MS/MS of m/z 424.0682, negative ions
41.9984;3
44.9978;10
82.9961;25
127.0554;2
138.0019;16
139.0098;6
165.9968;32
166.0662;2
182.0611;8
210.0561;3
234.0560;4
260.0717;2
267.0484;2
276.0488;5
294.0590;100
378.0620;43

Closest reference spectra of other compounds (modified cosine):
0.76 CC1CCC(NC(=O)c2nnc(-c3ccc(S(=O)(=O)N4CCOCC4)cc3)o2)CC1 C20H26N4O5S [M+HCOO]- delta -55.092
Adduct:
[M+HCOO]-
Formula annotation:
C21H17NO2S2
Assign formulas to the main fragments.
378.0620 C21H16NO2S2-; 294.0590 C17H12NO2S-; 165.9968 C7H4NO2S-
Functional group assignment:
amide, alcohol, benzene ring, thiophene
Top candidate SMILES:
O=C(NCC(O)(c1ccsc1)c1cccs1)c1cccc2ccccc12
Which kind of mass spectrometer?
Orbitrap ID-X, MSn scans merged into one pseudo-MS2
Which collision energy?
merged NCE 15/20/40/60
